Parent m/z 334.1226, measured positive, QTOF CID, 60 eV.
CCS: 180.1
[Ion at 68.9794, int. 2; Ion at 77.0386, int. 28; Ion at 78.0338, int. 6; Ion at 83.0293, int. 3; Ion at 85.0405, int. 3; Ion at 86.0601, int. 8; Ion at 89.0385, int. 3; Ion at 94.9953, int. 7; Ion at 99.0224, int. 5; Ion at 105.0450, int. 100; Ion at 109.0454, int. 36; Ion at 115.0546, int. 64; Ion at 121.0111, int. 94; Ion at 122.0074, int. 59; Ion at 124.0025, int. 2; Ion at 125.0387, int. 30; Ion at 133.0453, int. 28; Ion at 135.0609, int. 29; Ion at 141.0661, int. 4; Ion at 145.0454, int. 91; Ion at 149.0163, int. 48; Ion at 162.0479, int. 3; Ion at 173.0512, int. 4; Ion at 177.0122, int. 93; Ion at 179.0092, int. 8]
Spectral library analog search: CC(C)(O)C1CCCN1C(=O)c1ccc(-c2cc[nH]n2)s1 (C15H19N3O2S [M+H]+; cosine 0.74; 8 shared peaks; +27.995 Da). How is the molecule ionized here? [M+H]+. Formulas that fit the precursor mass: C16H19N3O3S (+1.8 ppm), C11H14F3N7O2 (-2.4 ppm), C9H20FN3O9 (-9.1 ppm); 68 CHNOPSFCl formulas within 10 ppm. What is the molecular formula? C16H19N3O3S. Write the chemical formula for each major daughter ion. 177.0122 C8H5N2OS+, 149.0163 C7H5N2S+, 86.0601 C4H8NO+. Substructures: carboxylic acid; amide; thiophene; pyrazole. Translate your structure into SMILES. O=C(NC(C(=O)O)C1CCCCC1)c1ccc(-c2cc[nH]n2)s1.
